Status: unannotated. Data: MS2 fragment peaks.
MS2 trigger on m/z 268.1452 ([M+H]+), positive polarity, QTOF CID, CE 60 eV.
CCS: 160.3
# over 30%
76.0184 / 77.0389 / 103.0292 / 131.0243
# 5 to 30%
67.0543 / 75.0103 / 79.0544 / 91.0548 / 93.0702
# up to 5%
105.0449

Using [M+H]+, the arithmetic 268.1452 - 1.0073 gives 267.1379 Da for M.
10 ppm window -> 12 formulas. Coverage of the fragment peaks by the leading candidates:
C16H17N3O +2.9 ppm, 100%
C14H22NO2P -3.3 ppm, 100%
C15H22ClNO -4.0 ppm, 100%
C9H14FN9 +8.6 ppm, 100%
Equal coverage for C16H17N3O and C9H14FN9 in the MS/MS; the formula we report is C16H17N3O (+2.9 ppm, RDBE 10).
How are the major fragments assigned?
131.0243 C7H3N2O+, loss of C9H15N
103.0292 C6H3N2+, loss of C10H15NO
91.0548 C7H7+, loss of C9H11N3O
77.0389 C6H5+, loss of C10H13N3O
76.0184 C5H2N+, loss of C11H16N2O
Matched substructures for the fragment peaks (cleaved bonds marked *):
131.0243 *C(=O)c1cnccc1C#N
103.0292 *c1cnccc1C#N
91.0548 *C1C2CCC(C2)C1*
76.0184 *c1ccncc1*
Structure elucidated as N#Cc1ccncc1C(=O)N1CC2C3CCC(C3)C2C1; its formula is C16H17N3O.
